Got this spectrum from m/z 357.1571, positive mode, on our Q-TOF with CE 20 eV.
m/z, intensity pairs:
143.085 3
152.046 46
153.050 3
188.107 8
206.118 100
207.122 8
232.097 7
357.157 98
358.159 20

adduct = [M+H]+
formula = C18H20N4O4
groups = carboxylic acid, methoxy, urea, benzene ring, piperidine, pyrimidine
smiles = COc1cc(NC(=O)N2CCC(c3ccccc3C(=O)O)CC2)ncn1
name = 2-{1-[(6-methoxypyrimidin-4-yl)carbamoyl]piperidin-4-yl}benzoic acid
